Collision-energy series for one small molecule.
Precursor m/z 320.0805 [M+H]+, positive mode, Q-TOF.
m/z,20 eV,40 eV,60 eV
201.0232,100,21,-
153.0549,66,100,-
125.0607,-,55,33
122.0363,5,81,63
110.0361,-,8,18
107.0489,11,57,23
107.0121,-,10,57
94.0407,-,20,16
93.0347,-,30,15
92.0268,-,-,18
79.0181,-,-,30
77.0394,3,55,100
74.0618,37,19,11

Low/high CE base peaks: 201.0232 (C8H9O4S+) / 77.0394 (C6H5+).
Q: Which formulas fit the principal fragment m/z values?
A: 201.0232 C8H9O4S+; 125.0607 C7H9O2+; 122.0363 C7H6O2+; 107.0489 C7H7O+; 94.0407 C6H6O+; 93.0347 C6H5O+; 92.0268 C6H4O+; 77.0394 C6H5+
Q: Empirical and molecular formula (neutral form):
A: C12H17NO7S
Q: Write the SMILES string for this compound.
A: COCC(NS(=O)(=O)c1ccc(OC)cc1OC)C(=O)O
Q: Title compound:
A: 2-(2,4-dimethoxybenzenesulfonamido)-3-methoxypropanoic acid
